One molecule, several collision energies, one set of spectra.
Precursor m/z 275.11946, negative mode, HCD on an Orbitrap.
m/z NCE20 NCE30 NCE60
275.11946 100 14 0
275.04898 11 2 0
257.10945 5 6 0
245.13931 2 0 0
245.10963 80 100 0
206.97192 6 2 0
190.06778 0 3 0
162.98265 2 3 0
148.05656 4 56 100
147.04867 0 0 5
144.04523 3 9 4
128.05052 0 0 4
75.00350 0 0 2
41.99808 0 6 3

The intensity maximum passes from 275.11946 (C15H16FN2O2-) at low energy to 148.05656 (C9H7FN-) at high energy.
So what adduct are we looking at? [M-H]-
From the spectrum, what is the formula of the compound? C15H17FN2O2
Suggested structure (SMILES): OCCC1(NC(=O)c2cc3c(C)cc(F)cc3[nH]2)CC1
